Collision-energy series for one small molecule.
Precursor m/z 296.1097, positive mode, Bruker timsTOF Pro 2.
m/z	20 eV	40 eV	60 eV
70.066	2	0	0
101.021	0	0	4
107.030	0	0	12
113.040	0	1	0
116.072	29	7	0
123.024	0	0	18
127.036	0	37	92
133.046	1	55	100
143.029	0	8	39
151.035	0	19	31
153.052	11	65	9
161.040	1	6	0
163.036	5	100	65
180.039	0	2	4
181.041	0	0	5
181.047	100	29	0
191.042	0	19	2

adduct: [M+H]+
formula: C15H15F2NO3
smiles: O=C(O)CN(C(=O)C1CC1c1ccc(F)c(F)c1)C1CC1
